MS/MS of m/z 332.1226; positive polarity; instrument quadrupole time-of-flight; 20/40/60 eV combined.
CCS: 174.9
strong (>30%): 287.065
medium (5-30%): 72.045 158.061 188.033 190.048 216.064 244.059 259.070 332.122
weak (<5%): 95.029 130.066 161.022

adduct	[M+H]+
formula	C14H16F3N3O3
smiles	CN(C)C(=O)NC1CCN(c2cccc(OC(F)(F)F)c2)C1=O
name	3,3-dimethyl-1-{2-oxo-1-[3-(trifluoromethoxy)phenyl]pyrrolidin-3-yl}urea
